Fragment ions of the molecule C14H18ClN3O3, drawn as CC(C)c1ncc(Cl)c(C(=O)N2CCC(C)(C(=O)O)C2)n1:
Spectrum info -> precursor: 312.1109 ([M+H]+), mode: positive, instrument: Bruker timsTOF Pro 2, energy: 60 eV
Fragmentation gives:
157.0528: 5 "C7H10ClN2+" | 155.0366: 8 "C7H8ClN2+" | 142.0288: 9 | 141.0214: 8 "C6H6ClN2+" | 112.9905: 99 "C4H2ClN2+" | 87.9950: 6 | 85.9794: 100 | 84.0809: 5 "C5H10N+" | 83.0727: 7 "C5H9N+" | 82.0653: 17 "C5H8N+" | 68.0497: 7 "C4H6N+"
CCS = 167.3
